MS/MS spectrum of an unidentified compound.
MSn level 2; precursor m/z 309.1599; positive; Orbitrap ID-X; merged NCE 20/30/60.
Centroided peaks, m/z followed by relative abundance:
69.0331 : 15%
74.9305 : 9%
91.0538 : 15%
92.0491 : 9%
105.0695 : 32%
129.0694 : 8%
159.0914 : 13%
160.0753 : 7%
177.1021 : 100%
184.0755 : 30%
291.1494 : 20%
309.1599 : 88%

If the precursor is [M+H]+, then M = 309.1599 - 1.0073 = 308.1526 Da.
Exam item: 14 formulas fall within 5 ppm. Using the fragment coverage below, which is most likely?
C19H20N2O2 +0.5 ppm, 96%
C9H18F2N8O2 +1.8 ppm, 96%
C16H21FN2O3 -3.2 ppm, 85%
Candidate C19H20N2O2 preferred (+0.5 ppm, RDBE 11); candidates such as C9H18F2N8O2 achieve the same coverage only with more heteroatom kinds.
Given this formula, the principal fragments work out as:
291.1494 C19H19N2O+, loss of water (H2O)
184.0755 C12H10NO+, loss of C7H11NO
177.1021 C10H13N2O+, loss of C9H8O
159.0914 C10H11N2+, loss of C9H10O2
105.0695 C8H9+, loss of C11H12N2O2
91.0538 C7H7+, loss of C12H14N2O2; benzyl/tropylium
69.0331 C4H5O+, loss of C15H16N2O
Match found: C19H20N2O2 / c1cccc(CCC(=O)Nc2cccc(N3CCCC3=O)c2)c1
